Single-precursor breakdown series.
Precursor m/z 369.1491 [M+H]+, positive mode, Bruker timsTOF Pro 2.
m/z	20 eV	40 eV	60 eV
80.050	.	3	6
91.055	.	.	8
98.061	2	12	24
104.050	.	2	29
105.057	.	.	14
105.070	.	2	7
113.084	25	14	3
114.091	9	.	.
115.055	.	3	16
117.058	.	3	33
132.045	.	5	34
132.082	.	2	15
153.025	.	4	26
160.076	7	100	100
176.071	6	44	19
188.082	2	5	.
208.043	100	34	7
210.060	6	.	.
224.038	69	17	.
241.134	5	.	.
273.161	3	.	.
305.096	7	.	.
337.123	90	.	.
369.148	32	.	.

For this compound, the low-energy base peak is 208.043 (C10H10NO2S+) and the high-energy base peak is 160.076 (C10H10NO+).
MS2 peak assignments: 337.123 C16H21N2O4S+; 224.038 C10H10NO3S+; 208.043 C10H10NO2S+; 160.076 C10H10NO+; 153.025 C7H7NOS+; 132.082 C9H10N+; 132.045 C8H6NO+; 117.058 C8H7N+
Which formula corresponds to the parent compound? C17H24N2O5S
Elucidated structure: COCC1CC(OC)CN1S(=O)(=O)c1ccc(N2CCCC2=O)cc1
Best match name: 1-(4-{[(2S,4S)-4-methoxy-2-(methoxymethyl)pyrrolidin-1-yl]sulfonyl}phenyl)pyrrolidin-2-one
